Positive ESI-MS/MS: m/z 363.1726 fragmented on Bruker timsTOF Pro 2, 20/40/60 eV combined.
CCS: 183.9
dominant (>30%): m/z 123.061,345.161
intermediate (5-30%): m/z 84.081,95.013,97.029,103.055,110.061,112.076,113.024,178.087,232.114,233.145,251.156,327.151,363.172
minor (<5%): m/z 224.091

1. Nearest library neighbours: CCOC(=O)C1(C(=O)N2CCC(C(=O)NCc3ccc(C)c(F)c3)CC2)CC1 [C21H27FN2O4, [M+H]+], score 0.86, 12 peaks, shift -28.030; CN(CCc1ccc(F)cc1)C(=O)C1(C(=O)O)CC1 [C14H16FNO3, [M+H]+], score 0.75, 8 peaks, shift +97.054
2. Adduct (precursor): [M+H]+
3. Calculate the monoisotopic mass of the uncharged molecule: 362.1642
4. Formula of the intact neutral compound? C19H23FN2O4
5. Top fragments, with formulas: 345.161 C19H22FN2O3+; 327.151 C19H20FN2O2+; 251.156 C14H20FN2O+; 233.145 C14H18FN2+; 232.114 C14H15FNO+; 123.061 C8H8F+; 112.076 C6H10NO+; 84.081 C5H10N+
6. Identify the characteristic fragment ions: 84.081 = tetrahydropyridinium (piperidine type)
7. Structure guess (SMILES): Cc1ccc(CNC(=O)C2CCN(C(=O)C3(C(=O)O)CC3)CC2)cc1F
